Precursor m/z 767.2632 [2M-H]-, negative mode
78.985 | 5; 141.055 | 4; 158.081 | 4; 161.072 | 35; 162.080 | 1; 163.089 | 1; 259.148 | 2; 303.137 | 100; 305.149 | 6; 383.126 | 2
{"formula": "C17H24N2O6S", "rdbe": "7", "groups": "carboxylic acid; amide; aniline nitrogen; sulfonamide; benzene ring", "smiles": "Cc1ccccc1N(CC(=O)NC1(CC(=O)O)CCOCC1)S(C)(=O)=O", "instrument": "Bruker timsTOF Pro 2", "collision_energy": "60 eV", "ccs": "264.0"}
